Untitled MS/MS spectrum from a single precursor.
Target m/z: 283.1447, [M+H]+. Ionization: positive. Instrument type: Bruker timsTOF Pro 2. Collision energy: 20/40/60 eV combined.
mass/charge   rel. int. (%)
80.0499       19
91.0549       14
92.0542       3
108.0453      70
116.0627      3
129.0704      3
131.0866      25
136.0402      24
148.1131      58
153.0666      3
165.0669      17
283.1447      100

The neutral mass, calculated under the [M+H]+ assumption, is 283.1447 - 1.0073 = 282.1374 Da.
Taking C17H18N2O2 from the 23 candidates at 10 ppm (+2.1 ppm error, RDBE 10).
Observed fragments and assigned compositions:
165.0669 C8H9N2O2+, loss of C9H10
148.1131 C10H14N+, loss of C7H5NO2
136.0402 C7H6NO2+, loss of C10H13N
131.0866 C10H11+, loss of C7H8N2O2
108.0453 C6H6NO+, loss of C11H13NO
91.0549 C7H7+, loss of C10H12N2O2; benzyl/tropylium
80.0499 C5H6N+, loss of C12H13NO2
Fragment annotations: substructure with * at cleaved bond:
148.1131 *N1CCC(c2ccccc2)C1
136.0402 *C(=O)c1nc(C)ccc1O
131.0866 *CCC(C*)c1ccccc1
108.0453 *c1nc(C)ccc1O
The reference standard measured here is 6-methyl-2-(3-phenylpyrrolidine-1-carbonyl)pyridin-3-ol, C17H18N2O2, Cc1ccc(O)c(C(=O)N2CCC(c3ccccc3)C2)n1.
